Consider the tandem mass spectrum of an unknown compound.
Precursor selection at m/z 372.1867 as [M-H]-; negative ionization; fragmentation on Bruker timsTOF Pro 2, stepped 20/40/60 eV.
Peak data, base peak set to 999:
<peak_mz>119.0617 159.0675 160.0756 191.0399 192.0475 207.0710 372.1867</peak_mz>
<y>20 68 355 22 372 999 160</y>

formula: C19H27N5OS
groups: amide, thioether, pyrimidine
smiles: CSc1nc2nc(C)c(CC(=O)NC(C)C3CC4CCC3C4)c(C)n2n1
